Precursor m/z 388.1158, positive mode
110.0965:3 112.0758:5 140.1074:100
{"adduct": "[M+H]+", "formula": "C16H17ClF3N5O", "fragments": "140.1074 C8H14NO+, 112.0758 C6H10NO+", "rdbe": "9", "smiles": "FC(F)(F)c1cc(Cl)ccc1-n1nnnc1CN1CCOC2(CCC2)C1", "name": "8-({1-[4-chloro-2-(trifluoromethyl)phenyl]-1H-1,2,3,4-tetrazol-5-yl}methyl)-5-oxa-8-azaspiro[3.5]nonane", "instrument": "Bruker timsTOF Pro 2", "collision_energy": "stepped 20/40/60 eV", "ccs": "184.5"}
